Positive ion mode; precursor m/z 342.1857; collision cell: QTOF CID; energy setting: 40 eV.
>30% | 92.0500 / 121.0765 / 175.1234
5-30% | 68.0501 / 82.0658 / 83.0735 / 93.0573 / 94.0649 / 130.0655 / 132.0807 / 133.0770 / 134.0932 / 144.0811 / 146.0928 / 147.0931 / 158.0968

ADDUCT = [M+H]+
NEUTRAL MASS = 341.1773
CANDIDATE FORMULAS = C16H27N3O3S (+3.3 ppm), C15H30Cl2FN3 (-4.9 ppm), C16H24FN3O4 (+9.8 ppm); 38 CHNOPSFCl formulas within 10 ppm
FORMULA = C16H27N3O3S
FRAGMENTS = 175.1234 C11H15N2+; 144.0811 C10H10N+; 132.0807 C9H10N+; 121.0765 C7H9N2+; 93.0573 C6H7N+; 92.0500 C6H6N+; 83.0735 C5H9N+; 82.0658 C5H8N+
GROUPS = methoxy; tertiary amine; sulfonamide; pyridine; piperidine
SMILES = CCC(COC)S(=O)(=O)NC1CCN(Cc2ccccn2)CC1
